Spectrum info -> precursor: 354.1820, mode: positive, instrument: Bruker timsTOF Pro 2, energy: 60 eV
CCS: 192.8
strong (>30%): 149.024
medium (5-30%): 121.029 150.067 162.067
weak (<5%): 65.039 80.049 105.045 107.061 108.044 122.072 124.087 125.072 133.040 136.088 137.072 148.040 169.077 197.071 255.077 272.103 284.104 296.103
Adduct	[M+H]+
Formula	C20H23N3O3
Smiles	Cc1cc(NC(=O)c2ccc3c(c2)OCO3)cnc1N1CCCCC1C
